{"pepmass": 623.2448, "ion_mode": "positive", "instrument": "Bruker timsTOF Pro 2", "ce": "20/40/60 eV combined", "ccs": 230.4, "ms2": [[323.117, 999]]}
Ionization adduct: [2M+Na]+. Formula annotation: C14H18F2N2O3.
